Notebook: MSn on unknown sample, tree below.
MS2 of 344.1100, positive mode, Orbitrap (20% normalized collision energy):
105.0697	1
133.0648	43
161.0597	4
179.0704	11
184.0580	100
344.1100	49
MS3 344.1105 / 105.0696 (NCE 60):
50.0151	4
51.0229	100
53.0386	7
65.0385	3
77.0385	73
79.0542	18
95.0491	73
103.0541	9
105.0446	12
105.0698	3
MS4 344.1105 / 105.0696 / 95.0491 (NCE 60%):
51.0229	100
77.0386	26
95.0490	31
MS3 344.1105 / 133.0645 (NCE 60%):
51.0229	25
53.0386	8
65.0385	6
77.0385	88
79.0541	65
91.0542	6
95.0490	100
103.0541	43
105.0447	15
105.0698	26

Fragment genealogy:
C16H17F3NO4+, minus C8H8F3NO4 gives C8H9+
C16H17F3NO4+, minus C7H8F3NO3 gives C9H9O+
Which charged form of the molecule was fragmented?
[M+H]+
Q: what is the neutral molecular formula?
C16H16F3NO4
Annotated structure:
O=C(C1COc2ccccc2C1)N1CCC(C(=O)O)(C(F)(F)F)C1
